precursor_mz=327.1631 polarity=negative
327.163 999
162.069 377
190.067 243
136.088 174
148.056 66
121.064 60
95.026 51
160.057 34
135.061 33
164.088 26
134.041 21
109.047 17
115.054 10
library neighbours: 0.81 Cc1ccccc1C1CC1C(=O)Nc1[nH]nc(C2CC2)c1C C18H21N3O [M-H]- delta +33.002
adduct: [M-H]-
candidate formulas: C10H23ClF2N8 (+0.5 ppm), C18H21FN4O (+1.3 ppm), C11H29N4O3PS (+1.8 ppm), C13H27F2N2O3P (-7.2 ppm); 40 CHNOPSFCl formulas within 10 ppm
formula: C18H21FN4O
fragments: 190.067 C11H9FNO-; 148.056 C9H7FN-; 136.088 C7H10N3-
smiles: Cc1cc(F)cc2c1CN(C(=O)Nc1cn(C)nc1C1CC1)CC2
instrument: Bruker timsTOF Pro 2
collision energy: stepped 20/40/60 eV
ccs: 184.4
